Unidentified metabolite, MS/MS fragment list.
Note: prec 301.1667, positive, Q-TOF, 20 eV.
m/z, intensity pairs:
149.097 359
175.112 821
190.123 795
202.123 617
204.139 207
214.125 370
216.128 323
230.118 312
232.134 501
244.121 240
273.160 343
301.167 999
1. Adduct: [M+H]+
2. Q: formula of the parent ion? C16H21N4O2+
3. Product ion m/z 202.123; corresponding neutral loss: C3H5N3O
4. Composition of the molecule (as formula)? C16H20N4O2
5. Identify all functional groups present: amide; methoxy; benzene ring
6. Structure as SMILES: COc1ccc2c(c1)CC(C)N(C(=O)c1cn(C)nn1)C2C
